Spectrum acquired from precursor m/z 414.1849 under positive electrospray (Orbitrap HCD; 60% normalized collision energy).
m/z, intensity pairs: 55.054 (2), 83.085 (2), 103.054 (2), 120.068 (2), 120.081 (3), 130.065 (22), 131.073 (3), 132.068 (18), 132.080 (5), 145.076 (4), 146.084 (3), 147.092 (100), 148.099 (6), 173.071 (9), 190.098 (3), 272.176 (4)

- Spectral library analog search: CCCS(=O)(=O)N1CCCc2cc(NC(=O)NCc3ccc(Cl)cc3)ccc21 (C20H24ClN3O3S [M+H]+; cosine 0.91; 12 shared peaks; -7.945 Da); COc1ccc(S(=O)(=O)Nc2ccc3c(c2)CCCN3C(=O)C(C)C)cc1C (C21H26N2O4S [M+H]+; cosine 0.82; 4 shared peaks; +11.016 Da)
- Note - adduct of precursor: [M+H]+
- Formula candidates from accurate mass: C13H29FN7O3PS (+0.5 ppm), C22H27N3O3S (+0.8 ppm), C14H28F5N3O3S (+1.1 ppm), C12H25F2N9O3S (+1.7 ppm), C20H32NO4PS (-3.2 ppm); 59 CHNOPSFCl formulas within 5 ppm
- Elemental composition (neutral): C22H27N3O3S
- Parent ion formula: C22H28N3O3S+
- Peak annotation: 272.176 C16H22N3O+, 173.071 C10H9N2O+, 148.099 C9H12N2+, 147.092 C9H11N2+, 145.076 C9H9N2+, 132.080 C9H10N+, 132.068 C8H8N2+, 130.065 C9H8N+
- Annotated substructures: aniline nitrogen, sulfonamide, urea, benzene ring
- SMILES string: O=C(Nc1ccc2c(c1)CCCN2S(=O)(=O)c1ccccc1)NC1CCCCC1
